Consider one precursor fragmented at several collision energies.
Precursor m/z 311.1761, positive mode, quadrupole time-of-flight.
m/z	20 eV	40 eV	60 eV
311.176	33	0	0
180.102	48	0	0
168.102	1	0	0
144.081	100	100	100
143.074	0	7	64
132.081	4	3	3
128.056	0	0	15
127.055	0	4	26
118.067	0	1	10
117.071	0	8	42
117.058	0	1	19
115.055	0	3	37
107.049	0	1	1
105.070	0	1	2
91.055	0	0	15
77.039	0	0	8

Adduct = [M+H]+
Fragments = 180.102 C10H14NO2+; 144.081 C10H10N+; 143.074 C10H9N+; 127.055 C10H7+; 117.071 C9H9+; 117.058 C8H7N+; 115.055 C9H7+; 91.055 C7H7+
Formula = C19H22N2O2
Smiles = OC(CNCCc1c[nH]c2ccccc12)COc1ccccc1
Name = 1-{[2-(1H-indol-3-yl)ethyl]amino}-3-phenoxypropan-2-ol
